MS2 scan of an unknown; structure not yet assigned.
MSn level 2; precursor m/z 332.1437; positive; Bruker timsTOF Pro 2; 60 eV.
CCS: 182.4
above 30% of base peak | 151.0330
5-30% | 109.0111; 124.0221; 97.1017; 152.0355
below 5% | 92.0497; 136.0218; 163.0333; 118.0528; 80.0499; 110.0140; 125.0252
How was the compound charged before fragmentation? [M+H]+
State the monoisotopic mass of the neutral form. 331.1354
Which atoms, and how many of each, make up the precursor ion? C17H22N3O2S+
Formula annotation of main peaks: 151.0330 C7H7N2S+, 97.1017 C7H13+, 92.0497 C6H6N+
Which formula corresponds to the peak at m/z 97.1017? C7H13+
The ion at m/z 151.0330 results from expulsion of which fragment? C10H15NO2
Deduce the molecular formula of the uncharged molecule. C17H21N3O2S
Number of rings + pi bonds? 9
What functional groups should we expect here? amide, benzene ring, thiazole
Inferred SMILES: O=C(CC1CCCCC1)NCC(=O)Nc1nc2ccccc2s1
